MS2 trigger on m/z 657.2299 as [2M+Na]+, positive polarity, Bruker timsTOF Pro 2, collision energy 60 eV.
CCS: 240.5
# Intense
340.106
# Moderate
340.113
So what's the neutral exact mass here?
317.1198
What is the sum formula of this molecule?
C16H19N3O2S
